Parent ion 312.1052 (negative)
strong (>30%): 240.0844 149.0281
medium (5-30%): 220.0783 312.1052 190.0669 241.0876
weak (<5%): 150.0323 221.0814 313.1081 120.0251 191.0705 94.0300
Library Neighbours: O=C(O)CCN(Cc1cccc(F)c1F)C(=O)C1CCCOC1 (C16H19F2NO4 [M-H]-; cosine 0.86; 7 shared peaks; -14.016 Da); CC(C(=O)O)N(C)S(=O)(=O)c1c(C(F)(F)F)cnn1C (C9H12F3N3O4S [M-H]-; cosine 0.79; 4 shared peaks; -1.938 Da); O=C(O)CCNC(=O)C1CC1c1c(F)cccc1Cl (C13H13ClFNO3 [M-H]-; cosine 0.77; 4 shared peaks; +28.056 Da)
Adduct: [M-H]-
Formula: C15H17F2NO4
Smiles: O=C(O)CCN(Cc1cccc(F)c1F)C(=O)C1CCCO1
Instrument: Bruker timsTOF Pro 2
Collision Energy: 20 eV
Ccs: 172.1
